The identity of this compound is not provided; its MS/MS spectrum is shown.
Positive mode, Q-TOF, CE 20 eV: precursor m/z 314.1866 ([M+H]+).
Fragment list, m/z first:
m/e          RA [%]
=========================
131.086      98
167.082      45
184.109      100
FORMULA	C18H23N3O2
GROUPS	amide; benzene ring
SMILES	CC(C)c1nnc(CCC(=O)NC2CCCc3ccccc32)o1
